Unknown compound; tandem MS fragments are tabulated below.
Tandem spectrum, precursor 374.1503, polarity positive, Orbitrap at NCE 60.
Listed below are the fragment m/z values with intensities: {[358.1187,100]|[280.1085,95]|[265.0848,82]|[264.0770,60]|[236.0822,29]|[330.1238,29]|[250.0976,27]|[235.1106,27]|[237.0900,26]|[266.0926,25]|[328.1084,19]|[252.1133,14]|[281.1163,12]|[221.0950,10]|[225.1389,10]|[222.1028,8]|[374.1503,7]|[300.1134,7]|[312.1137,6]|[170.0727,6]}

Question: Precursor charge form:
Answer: [M+H]+
Question: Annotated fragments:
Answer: 358.1187 C21H16N3O3+; 280.1085 C16H14N3O2+; 264.0770 C15H10N3O2+
Question: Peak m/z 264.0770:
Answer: C15H10N3O2+
Question: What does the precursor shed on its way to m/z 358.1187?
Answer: CH4
Question: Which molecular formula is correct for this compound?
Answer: C22H19N3O3
Question: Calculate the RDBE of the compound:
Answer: 15
Question: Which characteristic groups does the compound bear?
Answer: methoxy; aniline nitrogen; benzene ring; pyrimidine
Question: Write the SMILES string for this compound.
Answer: COc1cc2ncnc(Nc3ccc(Oc4ccccc4)cc3)c2cc1OC
